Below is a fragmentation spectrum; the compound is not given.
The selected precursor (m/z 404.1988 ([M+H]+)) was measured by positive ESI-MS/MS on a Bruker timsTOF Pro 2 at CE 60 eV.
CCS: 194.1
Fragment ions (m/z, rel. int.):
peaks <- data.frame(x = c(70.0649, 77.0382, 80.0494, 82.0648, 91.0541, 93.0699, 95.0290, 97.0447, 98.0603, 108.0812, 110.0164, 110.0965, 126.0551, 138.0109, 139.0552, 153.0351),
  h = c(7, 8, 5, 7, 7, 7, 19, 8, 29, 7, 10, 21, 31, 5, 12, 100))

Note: [M+H]+ assumed; M = 404.1988 - 1.0073 = 403.1915 Da.
Accurate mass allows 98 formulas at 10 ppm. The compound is C21H26FN3O4 (+2.0 ppm, 10 rings plus double bonds).
Which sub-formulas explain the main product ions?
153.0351 C8H6FO2+, loss of C13H21N3O2
126.0551 C6H8NO2+, loss of C15H19FN2O2
110.0965 C7H12N+, loss of C14H15FN2O4
108.0812 C7H10N+, loss of C14H17FN2O4
98.0603 C5H8NO+, loss of C16H19FN2O3
97.0447 C6H6F+, loss of C15H21N3O4
95.0290 C6H4F+, loss of C15H23N3O4
82.0648 C5H8N+, loss of C16H19FN2O4
77.0382 C6H5+, loss of C15H22FN3O4; phenyl
Substructures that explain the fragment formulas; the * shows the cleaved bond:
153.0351 *C(=O)c1cc(F)ccc1OC
126.0551 *C(=O)CC1CCNC1=O
110.0965 *C1CN(*)CC2(CC2)C1
108.0812 *C1CN(*)CC2(CC2)C1
All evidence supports C21H26FN3O4 with the connectivity COc1ccc(F)cc1C(=O)NC1CN(C(=O)CC2CCNC2=O)CC2(CC2)C1.
